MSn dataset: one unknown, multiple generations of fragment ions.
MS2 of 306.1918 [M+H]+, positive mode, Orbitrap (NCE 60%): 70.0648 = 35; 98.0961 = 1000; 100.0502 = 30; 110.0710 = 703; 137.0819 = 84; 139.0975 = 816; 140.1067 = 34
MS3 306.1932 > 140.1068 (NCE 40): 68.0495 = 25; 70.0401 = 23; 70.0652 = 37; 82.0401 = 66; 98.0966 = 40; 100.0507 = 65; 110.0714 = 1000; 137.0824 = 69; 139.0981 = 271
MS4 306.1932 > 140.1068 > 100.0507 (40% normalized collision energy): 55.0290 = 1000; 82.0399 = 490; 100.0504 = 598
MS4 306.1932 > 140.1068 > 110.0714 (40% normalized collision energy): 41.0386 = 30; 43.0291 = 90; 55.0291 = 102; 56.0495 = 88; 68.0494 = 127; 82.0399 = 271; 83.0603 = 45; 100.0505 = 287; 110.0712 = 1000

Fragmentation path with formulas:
C15H24N5O2+ -(C7H10N4O)-> C8H14NO+
Q: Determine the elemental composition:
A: C15H23N5O2
Q: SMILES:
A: CC(=O)NC1(C(=O)N2CCC(c3ncn[nH]3)C2)CCCCC1
